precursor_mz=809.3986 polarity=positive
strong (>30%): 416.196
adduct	[2M+Na]+
formula	C23H27N3O3
instrument	Bruker timsTOF Pro 2
collision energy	60 eV
ccs	284.6
